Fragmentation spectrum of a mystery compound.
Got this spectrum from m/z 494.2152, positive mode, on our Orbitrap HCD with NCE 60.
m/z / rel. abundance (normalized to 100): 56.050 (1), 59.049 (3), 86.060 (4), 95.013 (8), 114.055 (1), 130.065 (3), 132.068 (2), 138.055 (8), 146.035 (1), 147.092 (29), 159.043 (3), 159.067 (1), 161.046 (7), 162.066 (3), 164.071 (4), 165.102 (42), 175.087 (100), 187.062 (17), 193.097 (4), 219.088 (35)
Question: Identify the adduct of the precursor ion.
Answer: [M+H]+
Question: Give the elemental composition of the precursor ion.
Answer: C24H28N7O5+
Question: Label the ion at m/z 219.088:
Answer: C10H11N4O2+
Question: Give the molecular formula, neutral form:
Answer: C24H27N7O5
Question: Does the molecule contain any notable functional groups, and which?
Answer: lactam; aldehyde; methoxy; nitrile; urea; pyridine; morpholine
Question: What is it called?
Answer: FGFR4-IN-1
Question: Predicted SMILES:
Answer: C1Cc2cc(CN3CCOCC3=O)c(C=O)nc2N(C(=O)Nc2cc(NCCOC)c(C#N)cn2)C1
